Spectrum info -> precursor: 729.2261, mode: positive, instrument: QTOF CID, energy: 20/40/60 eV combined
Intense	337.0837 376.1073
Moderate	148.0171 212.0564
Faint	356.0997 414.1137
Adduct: [2M+Na]+
Formula: C19H16FN3O3
Smiles: C#CCOc1ccc(F)cc1NCc1nnc(-c2ccccc2OC)o1
